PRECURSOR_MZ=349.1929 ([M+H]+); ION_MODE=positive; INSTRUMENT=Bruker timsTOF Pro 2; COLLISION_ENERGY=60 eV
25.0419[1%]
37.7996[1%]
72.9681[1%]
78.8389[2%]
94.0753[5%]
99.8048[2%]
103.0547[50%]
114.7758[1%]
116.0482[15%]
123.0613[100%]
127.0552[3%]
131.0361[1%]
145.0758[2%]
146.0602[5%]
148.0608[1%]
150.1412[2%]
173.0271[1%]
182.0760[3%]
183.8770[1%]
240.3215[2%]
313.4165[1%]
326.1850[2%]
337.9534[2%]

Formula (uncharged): C19H25FN2O3
Assigned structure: O=C1C(O)CCCCN1CC(=O)N(CCc1cccc(F)c1)C1CC1
